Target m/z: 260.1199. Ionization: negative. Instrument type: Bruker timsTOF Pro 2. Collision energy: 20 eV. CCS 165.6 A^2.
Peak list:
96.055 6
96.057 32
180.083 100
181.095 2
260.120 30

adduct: [M-H]-
fragments: 180.083 C10H11FNO-
formula: C14H16FN3O
smiles: CCC(C(=O)NCc1ncc[nH]1)c1ccc(F)cc1
